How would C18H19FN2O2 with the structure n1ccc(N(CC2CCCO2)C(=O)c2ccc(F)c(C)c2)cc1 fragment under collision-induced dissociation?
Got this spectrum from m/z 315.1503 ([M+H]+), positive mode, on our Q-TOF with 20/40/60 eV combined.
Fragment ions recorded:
> 30 %: m/z 85.065 [C5H9O+] / 220.114 [C13H15FNO+] / 109.045 [C7H6F+] / 315.151 [C18H20FN2O2+] / 137.040 [C8H6FO+]
5–30 %: m/z 67.055 [C5H7+] / 83.029 / 136.056 [C8H7FN+]
≤ 5 %: m/z 133.076 [C8H9N2+] / 161.108
CCS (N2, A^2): 176.5
